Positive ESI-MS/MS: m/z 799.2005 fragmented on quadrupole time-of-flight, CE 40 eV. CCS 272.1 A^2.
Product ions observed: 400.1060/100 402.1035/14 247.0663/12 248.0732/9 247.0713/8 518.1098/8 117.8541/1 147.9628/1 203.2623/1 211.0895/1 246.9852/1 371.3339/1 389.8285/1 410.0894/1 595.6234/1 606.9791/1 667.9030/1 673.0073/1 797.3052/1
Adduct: [2M+H]+
Formula: C18H17ClF3N3O2
Precursor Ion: C36H35Cl2F6N6O4+
Groups: amide; secondary amine; benzene ring; pyridine; piperazine; trifluoromethyl; aryl chloride
Smiles: N1(C(=O)c2ccc(OCC(F)(F)F)nc2)CCNCC1c1cccc(Cl)c1
